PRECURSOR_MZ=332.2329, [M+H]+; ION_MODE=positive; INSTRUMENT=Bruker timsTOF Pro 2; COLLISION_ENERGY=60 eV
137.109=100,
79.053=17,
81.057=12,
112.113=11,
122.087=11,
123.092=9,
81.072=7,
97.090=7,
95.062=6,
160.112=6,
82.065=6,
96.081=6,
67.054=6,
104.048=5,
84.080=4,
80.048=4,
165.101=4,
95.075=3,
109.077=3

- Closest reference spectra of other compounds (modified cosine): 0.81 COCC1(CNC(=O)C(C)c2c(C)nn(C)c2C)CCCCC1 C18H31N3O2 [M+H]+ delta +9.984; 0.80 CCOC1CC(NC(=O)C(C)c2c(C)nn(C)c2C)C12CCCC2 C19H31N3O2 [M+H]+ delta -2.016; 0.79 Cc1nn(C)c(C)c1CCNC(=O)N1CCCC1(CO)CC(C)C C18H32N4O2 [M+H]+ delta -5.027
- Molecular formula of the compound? C19H29N3O2
- Top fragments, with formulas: 137.109 C8H13N2+; 122.087 C7H10N2+; 112.113 C7H14N+; 81.057 C5H7N+; 79.053 C6H7+
- Rings/DBs: 7
- What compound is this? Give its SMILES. CCN(CC)C(=O)c1cccc(NC(=O)CN2CCCCC2C)c1
